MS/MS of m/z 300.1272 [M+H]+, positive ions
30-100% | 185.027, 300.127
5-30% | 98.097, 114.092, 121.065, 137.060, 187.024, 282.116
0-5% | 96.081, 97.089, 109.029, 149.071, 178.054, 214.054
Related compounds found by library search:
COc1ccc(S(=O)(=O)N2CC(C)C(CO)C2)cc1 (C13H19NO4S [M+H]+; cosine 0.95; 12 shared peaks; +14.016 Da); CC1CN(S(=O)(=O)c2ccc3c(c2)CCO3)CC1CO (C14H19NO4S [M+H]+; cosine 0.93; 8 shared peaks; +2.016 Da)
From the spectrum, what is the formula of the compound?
C14H21NO4S
In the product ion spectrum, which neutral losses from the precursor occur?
H2O (water) to 282.116
Groups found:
alcohol; sulfonamide; benzene ring; pyrrolidine
Translate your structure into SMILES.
CCOc1ccc(S(=O)(=O)N2CC(C)C(CO)C2)cc1
Instrument:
Bruker timsTOF Pro 2
Energy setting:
20 eV
CCS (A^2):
167.1
